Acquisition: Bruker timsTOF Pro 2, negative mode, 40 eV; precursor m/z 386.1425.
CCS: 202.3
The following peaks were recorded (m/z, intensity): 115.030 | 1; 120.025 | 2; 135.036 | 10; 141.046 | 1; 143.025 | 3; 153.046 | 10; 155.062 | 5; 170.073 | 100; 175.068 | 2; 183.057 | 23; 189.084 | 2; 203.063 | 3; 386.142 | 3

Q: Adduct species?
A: [M-H]-
Q: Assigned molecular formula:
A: C22H18FN5O
Q: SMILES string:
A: N#Cc1ccc(N2CCC(C(=O)Nc3ccc(-c4cncnc4)cc3)C2)c(F)c1
